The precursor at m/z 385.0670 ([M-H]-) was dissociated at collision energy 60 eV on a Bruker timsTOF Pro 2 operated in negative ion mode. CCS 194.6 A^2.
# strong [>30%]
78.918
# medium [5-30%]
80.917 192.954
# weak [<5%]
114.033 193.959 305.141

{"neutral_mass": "386.0742", "precursor_ion": "C18H18BrN4O-", "fragments": "305.141 C18H17N4O-; 192.954 C8H4BrN-; 78.918 Br-", "neutral_losses": "BrH (hydrogen bromide) to 305.141", "formula": "C18H19BrN4O", "rdbe": "11", "smiles": "N1(C(=O)c2cc3c(Br)cccc3[nH]2)CCCC1c1cn(C)nc1C"}
